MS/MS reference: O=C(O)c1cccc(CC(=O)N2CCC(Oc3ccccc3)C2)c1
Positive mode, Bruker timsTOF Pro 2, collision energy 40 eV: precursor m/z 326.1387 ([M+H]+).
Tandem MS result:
#Ion m/z;rel. int. %
70.066;25
77.039;2
91.055;4
107.050;4
118.042;3
119.050;15
135.045;100
146.061;5
155.086;7
158.096;2
162.092;4
164.108;15
183.081;6
186.092;2
187.100;6
211.076;3
214.087;6
308.128;7
Collision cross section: 181.7
